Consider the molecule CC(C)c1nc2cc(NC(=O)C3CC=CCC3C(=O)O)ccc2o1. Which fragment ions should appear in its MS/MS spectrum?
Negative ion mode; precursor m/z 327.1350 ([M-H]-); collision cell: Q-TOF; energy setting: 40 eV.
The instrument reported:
strong (>30%): 175.088 [C10H11N2O-]
medium (5-30%): 79.056 [C6H7-] 104.038 [C6H4N2-] 107.050 [C7H7O-] 132.033 [C7H4N2O-] 133.031 [C8H5O2-] 151.040 [C8H7O3-] 160.064 201.067 [C11H9N2O2-] 281.130 [C17H17N2O2-] 283.146 [C17H19N2O2-]
weak (<5%): 106.043 [C7H6O-] 255.115 [C15H15N2O2-] 279.115 [C17H15N2O2-] 309.125 [C18H17N2O3-]
Collision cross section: 188.1
